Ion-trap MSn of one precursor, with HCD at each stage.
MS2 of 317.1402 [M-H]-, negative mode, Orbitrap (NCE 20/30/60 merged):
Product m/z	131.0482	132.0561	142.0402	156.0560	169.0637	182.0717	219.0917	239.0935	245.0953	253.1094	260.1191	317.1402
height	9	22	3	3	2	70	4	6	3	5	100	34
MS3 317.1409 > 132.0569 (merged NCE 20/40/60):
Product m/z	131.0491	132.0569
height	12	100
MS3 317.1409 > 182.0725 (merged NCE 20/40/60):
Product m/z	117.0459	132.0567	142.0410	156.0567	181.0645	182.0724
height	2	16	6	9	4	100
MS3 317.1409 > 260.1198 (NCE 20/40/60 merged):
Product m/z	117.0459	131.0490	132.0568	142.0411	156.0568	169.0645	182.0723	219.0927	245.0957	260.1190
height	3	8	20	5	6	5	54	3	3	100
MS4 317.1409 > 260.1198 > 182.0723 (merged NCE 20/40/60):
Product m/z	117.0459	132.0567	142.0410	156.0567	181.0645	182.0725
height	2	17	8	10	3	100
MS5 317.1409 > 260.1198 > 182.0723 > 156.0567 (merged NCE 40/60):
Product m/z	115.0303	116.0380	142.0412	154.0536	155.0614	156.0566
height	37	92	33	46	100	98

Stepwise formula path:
C19H17N4O- -(C12H11NO)-> C7H6N3-
C19H17N4O- -(C8H9NO)-> C11H8N3-
C19H17N4O- -(C2H3NO)-> C17H14N3- -(C6H6)-> C11H8N3- -(C2H2)-> C9H6N3-
FORMULA	C19H18N4O
SMILES	CNC(=O)C1=C(C)Nc2nc3ccccc3n2C1c1ccccc1
NAME	N,2-dimethyl-4-phenyl-1,4-dihydropyrimido[1,2-a]benzimidazole-3-carboxamide
